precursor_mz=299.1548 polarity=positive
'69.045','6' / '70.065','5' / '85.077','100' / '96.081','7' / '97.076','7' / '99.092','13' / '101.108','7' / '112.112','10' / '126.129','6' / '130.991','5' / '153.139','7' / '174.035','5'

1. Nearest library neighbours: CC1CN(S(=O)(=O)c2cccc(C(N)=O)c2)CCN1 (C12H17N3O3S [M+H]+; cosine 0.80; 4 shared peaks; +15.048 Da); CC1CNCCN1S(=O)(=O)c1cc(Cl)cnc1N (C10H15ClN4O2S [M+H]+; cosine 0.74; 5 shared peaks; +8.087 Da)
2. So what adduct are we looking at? [M+H]+
3. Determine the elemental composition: C13H22N4O2S
4. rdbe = 5
5. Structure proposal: CC1CN(S(=O)(=O)c2ncc[nH]2)CCN1C1CCCC1
6. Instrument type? Bruker timsTOF Pro 2
7. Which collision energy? 60 eV
8. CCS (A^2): 162.9
